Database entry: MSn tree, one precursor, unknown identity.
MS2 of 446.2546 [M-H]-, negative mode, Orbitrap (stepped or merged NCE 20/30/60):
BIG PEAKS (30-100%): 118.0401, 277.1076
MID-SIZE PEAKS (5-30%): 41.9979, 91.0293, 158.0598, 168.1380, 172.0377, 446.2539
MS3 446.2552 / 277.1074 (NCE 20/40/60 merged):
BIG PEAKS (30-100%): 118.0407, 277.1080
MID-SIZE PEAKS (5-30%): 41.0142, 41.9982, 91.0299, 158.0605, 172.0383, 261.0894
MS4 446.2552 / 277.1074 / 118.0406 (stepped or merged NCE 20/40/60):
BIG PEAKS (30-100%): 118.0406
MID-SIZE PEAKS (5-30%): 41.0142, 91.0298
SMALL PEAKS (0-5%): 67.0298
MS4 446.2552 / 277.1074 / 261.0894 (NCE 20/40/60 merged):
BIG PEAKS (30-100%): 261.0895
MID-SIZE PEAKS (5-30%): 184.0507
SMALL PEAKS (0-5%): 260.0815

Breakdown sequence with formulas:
C26H32N5O2-, minus C10H19NO gives C16H13N4O-, minus C10H9NO gives C6H4N3-
C26H32N5O2-, minus C10H19NO gives C16H13N4O-, minus H2N gives C16H11N3O-
Empirical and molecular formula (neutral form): C26H33N5O2. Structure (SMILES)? CC(C)C1CCC(C(=O)NC(Cc2ccccc2)C(=O)NCc2nnc3ccccn23)CC1.
